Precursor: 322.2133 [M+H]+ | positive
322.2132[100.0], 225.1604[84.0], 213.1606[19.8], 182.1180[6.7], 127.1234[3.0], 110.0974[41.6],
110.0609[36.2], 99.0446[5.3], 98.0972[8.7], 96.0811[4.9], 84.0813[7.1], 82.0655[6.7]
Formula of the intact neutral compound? C17H27N3O3. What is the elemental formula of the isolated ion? C17H28N3O3+. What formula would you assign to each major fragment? 225.1604 C12H21N2O2+; 213.1606 C11H21N2O2+; 110.0974 C7H12N+; 110.0609 C6H8NO+; 98.0972 C6H12N+. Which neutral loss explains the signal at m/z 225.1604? C5H7NO. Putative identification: N-({1-[(4,5-dimethyl-1,3-oxazol-2-yl)methyl]piperidin-4-yl}methyl)oxolane-3-carboxamide. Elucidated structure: Cc1nc(CN2CCC(CNC(=O)C3CCOC3)CC2)oc1C. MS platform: Bruker timsTOF Pro 2. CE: 20/40/60 eV combined. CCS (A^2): 179.8.
